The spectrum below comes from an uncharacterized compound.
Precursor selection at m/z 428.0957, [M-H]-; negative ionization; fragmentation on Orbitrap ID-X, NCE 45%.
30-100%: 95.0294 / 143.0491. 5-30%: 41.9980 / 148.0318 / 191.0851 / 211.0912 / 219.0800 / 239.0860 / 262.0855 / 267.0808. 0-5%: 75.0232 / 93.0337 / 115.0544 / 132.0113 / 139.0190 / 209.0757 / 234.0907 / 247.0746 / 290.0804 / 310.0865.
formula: C22H20FNO5S
smiles: Cc1ccc(C(O)=C2C(=O)C(=O)N(C3CCS(=O)(=O)C3)C2c2ccccc2F)cc1
